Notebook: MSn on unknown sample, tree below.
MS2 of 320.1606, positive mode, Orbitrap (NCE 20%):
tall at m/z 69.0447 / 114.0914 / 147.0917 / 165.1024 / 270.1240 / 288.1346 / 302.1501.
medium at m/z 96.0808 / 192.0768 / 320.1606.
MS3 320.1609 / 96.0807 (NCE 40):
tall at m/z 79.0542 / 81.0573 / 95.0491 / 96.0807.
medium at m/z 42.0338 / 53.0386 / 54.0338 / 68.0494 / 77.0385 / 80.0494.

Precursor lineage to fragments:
C16H22N3O4+, minus C10H12N2O4 gives C6H10N+
{"adduct": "[M+H]+", "formula": "C16H21N3O4", "smiles": "C(C1CC(O)C(NC(=O)c2occc2COC)C1)n1cccn1"}
